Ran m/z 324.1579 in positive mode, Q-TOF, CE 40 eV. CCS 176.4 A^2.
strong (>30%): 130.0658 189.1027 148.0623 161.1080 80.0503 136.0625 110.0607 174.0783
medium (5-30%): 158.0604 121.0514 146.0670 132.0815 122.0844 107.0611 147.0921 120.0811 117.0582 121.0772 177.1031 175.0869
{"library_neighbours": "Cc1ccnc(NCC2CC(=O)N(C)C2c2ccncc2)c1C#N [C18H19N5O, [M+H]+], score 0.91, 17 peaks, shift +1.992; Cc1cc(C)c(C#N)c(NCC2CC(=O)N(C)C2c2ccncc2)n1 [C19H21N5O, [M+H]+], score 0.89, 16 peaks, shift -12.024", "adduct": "[M+H]+", "neutral_mass": "323.1495", "formula": "C16H17N7O", "smiles": "CN1C(=O)CC(CNc2nccn3cnnc23)C1c1ccncc1"}
